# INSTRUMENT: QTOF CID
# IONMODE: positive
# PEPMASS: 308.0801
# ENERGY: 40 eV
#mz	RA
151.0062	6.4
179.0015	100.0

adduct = [M+H]+
neutral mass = 307.0724
formula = C14H14ClN3O3
precursor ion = C14H15ClN3O3+
fragments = 179.0015 C8H4ClN2O+; 151.0062 C7H4ClN2+
rdbe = 9
smiles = c12c(Cl)cccn1ncc2C(=O)N1CCCC(C(=O)O)C1
